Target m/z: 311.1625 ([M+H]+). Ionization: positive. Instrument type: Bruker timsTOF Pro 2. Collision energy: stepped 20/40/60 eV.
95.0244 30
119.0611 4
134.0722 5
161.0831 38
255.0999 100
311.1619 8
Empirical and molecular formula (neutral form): C16H18N6O
What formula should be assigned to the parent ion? C16H19N6O+
Which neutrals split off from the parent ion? C4H8 (butene) to 255.0999
Sum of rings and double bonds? 11
Identify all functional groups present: amide, benzene ring, pyrazole
Molecular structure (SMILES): CC(C)(C)n1cc(C(=O)Nc2cccc(-c3nnc[nH]3)c2)cn1
